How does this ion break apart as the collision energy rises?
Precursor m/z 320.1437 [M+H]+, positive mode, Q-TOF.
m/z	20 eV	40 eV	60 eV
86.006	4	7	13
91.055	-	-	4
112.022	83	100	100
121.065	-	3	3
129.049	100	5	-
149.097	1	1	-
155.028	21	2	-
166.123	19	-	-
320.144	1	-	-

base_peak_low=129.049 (C5H9N2S+); base_peak_high=112.022 (C5H6NS+)
{"fragments": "166.123 C10H16NO+; 155.028 C6H7N2OS+; 129.049 C5H9N2S+; 112.022 C5H6NS+; 86.006 C3H4NS+", "formula": "C16H21N3O2S", "smiles": "Cc1cccc(OCC(C)NC(=O)NC(C)c2nccs2)c1"}
